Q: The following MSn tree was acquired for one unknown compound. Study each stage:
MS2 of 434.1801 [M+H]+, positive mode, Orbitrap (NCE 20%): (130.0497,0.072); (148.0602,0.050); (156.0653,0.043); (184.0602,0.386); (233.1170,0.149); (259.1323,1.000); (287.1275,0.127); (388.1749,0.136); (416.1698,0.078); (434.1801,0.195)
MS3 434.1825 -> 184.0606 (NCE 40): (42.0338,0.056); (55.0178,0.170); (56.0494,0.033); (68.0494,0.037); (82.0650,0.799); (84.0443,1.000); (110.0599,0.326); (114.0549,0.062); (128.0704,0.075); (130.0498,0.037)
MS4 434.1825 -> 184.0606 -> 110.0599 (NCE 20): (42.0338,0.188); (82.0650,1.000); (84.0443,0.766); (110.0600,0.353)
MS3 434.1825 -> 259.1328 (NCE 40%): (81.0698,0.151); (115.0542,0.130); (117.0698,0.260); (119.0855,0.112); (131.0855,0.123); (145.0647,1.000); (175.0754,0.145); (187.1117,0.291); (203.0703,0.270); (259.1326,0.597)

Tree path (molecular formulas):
C22H28NO8+ -(C14H18O4)-> C8H10NO4+ -(C2H2O3)-> C6H8NO+
C22H28NO8+ -(C6H9NO5)-> C16H19O3+
FORMULA	C22H27NO8
NAME	EiM07-16994
SMILES	C(=O)(NC(CCC(=O)O)C(=O)O)C(C)Oc1ccc2c(CCCC)cc(=O)oc2c1C
